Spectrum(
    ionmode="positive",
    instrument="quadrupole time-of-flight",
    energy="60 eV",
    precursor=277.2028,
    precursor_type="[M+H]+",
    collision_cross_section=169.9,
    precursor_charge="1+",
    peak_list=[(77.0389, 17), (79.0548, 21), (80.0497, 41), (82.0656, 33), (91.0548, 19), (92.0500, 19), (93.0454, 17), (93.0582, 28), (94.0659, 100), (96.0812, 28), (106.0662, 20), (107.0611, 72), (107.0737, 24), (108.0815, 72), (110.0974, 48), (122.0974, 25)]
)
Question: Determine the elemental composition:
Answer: C15H24N4O
Question: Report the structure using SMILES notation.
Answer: N1(c2cc(C)nc(COC)n2)CC2CCN(C)CC2C1
